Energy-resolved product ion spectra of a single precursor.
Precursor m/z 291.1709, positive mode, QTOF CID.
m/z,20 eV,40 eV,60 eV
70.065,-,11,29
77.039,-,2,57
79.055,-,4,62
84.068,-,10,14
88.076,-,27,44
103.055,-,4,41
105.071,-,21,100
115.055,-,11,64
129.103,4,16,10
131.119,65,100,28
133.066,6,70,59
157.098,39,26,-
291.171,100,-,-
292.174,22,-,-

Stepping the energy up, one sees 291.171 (C16H23N2O3+) lose its lead to 105.071 (C8H9+).
ADDUCT: [M+H]+
FRAGMENTS: 157.098 C7H13N2O2+, 133.066 C9H9O+, 131.119 C6H15N2O+, 129.103 C6H13N2O+, 115.055 C9H7+, 105.071 C8H9+, 103.055 C8H7+, 88.076 C4H10NO+
FORMULA: C16H22N2O3
SMILES: O=C(N1CCN(CCO)CC1)C1(O)Cc2ccccc2C1
NAME: 2-[4-(2-hydroxyethyl)piperazine-1-carbonyl]-2,3-dihydro-1H-inden-2-ol
